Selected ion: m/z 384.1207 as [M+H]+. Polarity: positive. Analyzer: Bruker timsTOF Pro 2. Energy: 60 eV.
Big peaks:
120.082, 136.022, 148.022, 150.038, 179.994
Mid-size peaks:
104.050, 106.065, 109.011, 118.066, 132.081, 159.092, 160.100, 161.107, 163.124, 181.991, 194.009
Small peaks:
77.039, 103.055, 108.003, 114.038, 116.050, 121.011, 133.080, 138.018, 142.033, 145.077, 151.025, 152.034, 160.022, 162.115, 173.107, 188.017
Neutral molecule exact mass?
383.1126
Determine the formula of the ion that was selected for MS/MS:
C20H22N3OS2+
Give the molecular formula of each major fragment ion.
179.994 C8H6NS2+, 161.107 C10H13N2+, 160.100 C10H12N2+, 150.038 C8H8NS+, 148.022 C8H6NS+, 136.022 C7H6NS+, 120.082 C8H10N+, 104.050 C7H6N+
What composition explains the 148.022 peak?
C8H6NS+
Name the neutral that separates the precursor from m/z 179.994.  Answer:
C12H16N2O
Neutral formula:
C20H21N3OS2
What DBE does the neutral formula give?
12
Please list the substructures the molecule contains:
amide; aniline nitrogen; thioether; benzene ring; piperazine; thiazole
Canonical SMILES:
O=C(CSCc1nc2ccccc2s1)N1CCN(c2ccccc2)CC1
